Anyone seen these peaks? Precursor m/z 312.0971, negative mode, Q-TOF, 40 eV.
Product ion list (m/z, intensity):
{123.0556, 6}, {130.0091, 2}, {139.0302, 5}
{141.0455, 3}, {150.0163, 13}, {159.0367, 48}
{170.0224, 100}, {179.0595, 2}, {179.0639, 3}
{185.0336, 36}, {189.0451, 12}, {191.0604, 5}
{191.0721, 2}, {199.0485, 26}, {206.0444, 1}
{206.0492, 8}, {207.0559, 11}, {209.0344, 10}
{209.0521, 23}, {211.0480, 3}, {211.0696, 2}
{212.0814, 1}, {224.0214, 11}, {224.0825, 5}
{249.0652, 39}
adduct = [M-H]-
formula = C14H14F3N3O2
smiles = N#Cc1ccc(C(F)(F)F)c(N2CCCC(O)(C(N)=O)C2)c1
name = 1-[5-cyano-2-(trifluoromethyl)phenyl]-3-hydroxypiperidine-3-carboxamide
